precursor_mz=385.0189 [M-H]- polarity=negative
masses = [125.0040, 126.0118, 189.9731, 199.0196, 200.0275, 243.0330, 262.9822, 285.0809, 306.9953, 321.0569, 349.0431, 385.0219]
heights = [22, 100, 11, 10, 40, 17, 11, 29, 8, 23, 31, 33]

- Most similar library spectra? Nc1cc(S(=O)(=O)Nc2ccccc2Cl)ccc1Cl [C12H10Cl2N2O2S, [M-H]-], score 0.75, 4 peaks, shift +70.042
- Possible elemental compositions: C15H7F5N4OS (+0.3 ppm), C16H16Cl2N2O3S (+0.8 ppm), C15H10F4N4S2 (-5.5 ppm), C9H21Cl2N2O6PS (+6.9 ppm); 233 CHNOPSFCl formulas within 10 ppm
- Give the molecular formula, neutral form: C16H16Cl2N2O3S
- Note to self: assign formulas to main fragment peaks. 349.0431 C16H14ClN2O3S-, 189.9731 C6H5ClNO2S-, 126.0118 C6H5ClN-
- Can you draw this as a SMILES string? CC(C)NC(=O)c1ccc(Cl)c(S(=O)(=O)Nc2ccc(Cl)cc2)c1
- MS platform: Bruker timsTOF Pro 2
- Which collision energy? 40 eV
- Collision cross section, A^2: 181.8
